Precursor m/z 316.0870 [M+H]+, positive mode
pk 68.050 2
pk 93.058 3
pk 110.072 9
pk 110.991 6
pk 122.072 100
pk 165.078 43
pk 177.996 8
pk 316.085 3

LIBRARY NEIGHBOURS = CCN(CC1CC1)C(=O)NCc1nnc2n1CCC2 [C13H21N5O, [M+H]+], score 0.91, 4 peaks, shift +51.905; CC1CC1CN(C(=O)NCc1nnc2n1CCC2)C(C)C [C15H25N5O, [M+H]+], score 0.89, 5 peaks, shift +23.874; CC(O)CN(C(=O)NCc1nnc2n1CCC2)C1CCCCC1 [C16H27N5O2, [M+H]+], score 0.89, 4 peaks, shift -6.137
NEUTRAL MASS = 315.0790
CANDIDATE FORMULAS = C14H13N5O2S (+2.3 ppm), C13H15ClF5N (-5.1 ppm), C13H18Cl2F3N (+9.2 ppm); 60 CHNOPSFCl formulas within 10 ppm
FORMULA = C14H13N5O2S
FRAGMENTS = 165.078 C7H9N4O+, 122.072 C6H8N3+, 110.072 C5H8N3+
SMILES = O=C(NCc1nnc2n1CCC2)c1cc(-c2cccs2)on1
INSTRUMENT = Bruker timsTOF Pro 2
COLLISION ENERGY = 40 eV
CCS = 178.5
